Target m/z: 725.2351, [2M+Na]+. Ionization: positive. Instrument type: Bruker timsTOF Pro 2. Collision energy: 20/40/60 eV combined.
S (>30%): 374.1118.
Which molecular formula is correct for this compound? C19H17N3O4
Which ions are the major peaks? 374.1118 C19H17N3NaO4+
Total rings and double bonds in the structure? 13
